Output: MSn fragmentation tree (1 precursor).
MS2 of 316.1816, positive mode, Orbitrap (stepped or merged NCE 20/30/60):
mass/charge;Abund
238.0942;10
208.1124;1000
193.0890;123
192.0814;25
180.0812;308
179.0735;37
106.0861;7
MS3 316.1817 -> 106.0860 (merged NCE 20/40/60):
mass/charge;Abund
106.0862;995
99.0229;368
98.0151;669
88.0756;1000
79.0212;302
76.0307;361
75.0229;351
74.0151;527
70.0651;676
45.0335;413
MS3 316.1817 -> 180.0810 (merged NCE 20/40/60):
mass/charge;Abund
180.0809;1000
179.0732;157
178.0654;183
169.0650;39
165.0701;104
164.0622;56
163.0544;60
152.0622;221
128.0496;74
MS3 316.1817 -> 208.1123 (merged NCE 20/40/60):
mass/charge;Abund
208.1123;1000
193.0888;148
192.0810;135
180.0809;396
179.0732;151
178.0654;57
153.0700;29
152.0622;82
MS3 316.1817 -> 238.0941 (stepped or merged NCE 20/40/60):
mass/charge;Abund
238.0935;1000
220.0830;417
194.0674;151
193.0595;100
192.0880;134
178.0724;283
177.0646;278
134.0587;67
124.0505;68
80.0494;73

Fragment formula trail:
C21H22N3+ -(C8H12N2)-> C13H10N+
C21H22N3+ -(C6H8N2)-> C15H14N+
Which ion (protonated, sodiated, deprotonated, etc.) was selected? [M+H]+. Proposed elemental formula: C21H21N3. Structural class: Indoles and derivatives / Carbazoles. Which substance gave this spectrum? cmp-5. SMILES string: CCn1c2ccccc2c2cc(CNCc3ccccn3)ccc21.
